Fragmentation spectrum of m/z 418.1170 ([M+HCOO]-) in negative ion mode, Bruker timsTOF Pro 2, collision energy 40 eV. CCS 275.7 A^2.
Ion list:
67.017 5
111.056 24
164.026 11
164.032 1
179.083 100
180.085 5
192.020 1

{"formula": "C19H20ClN3O3", "smiles": "O=C(NC1CCc2c(Cl)cccc21)N1CCN(C(=O)c2ccco2)CC1"}
